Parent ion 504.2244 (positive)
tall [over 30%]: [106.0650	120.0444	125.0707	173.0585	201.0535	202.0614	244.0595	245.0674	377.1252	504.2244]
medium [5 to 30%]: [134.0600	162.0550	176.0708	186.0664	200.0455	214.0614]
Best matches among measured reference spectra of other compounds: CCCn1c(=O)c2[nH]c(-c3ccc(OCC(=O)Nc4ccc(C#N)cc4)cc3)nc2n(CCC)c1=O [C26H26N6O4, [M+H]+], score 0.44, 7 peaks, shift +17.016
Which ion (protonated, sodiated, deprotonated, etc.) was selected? [M+H]+
Which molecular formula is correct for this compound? C27H29N5O5
What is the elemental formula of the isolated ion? C27H30N5O5+
Please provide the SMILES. CCCn1c(=O)c2[nH]c(-c3ccc(OCC(=O)Nc4ccc(C(C)=O)cc4)cc3)nc2n(CCC)c1=O
MS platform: Orbitrap ID-X, MSn scans merged into one pseudo-MS2
Collision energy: merged NCE 20/40/45/60
